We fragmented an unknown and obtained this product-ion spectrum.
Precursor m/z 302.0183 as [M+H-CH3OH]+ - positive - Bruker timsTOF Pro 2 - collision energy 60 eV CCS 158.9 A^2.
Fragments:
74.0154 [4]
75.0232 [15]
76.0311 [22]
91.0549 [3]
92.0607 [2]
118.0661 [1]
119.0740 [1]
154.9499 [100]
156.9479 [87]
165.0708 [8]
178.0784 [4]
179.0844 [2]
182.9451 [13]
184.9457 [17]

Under [M+H-CH3OH]+, neutral M equals 302.0183 + 31.0189 = 333.0372 Da.
The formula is C16H16BrNO2 (+2.4 ppm, RDBE 9).
Sub-formulas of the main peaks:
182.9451 C7H4BrO+, loss of C8H9N
154.9499 C6H4Br+, loss of C9H9NO
91.0549 C7H7+, loss of C8H6BrNO; benzyl/tropylium
76.0311 C6H4+, loss of C9H9BrNO
75.0232 C6H3+, loss of C9H10BrNO
74.0154 C6H2+, loss of C9H11BrNO
Parts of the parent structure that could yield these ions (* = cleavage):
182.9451 *C(=O)c1ccc(Br)cc1
154.9499 *c1ccc(Br)cc1
The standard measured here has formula C16H16BrNO2 and structure COCc1cccc(CNC(=O)c2ccc(Br)cc2)c1.
